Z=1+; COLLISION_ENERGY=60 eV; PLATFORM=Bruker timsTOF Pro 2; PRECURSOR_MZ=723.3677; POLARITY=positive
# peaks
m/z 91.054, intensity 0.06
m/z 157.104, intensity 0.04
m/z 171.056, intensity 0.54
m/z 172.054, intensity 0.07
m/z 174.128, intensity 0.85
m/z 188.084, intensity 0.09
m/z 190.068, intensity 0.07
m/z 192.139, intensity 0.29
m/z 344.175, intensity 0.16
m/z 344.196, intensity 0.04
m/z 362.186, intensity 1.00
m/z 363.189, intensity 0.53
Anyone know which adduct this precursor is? [2M+H]+. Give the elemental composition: C22H23N3O2. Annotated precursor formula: C44H47N6O4+. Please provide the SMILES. N1(C(=O)c2c[nH]c(-c3ccccc3)n2)CCCC(CO)(c2ccccc2)C1.
